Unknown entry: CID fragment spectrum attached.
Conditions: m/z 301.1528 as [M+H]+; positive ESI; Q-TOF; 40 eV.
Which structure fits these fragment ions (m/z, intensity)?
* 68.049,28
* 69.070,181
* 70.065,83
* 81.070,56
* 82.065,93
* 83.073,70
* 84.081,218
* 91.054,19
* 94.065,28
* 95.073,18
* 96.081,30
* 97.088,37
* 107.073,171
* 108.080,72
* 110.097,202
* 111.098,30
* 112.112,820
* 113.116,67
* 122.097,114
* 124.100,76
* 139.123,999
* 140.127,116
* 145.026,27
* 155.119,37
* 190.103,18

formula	C15H19F3N2O
name	N-(1,3-dimethylpiperidin-4-yl)-2,2-difluoro-2-(4-fluorophenyl)acetamide
smiles	CC1CN(C)CCC1NC(=O)C(F)(F)c1ccc(F)cc1
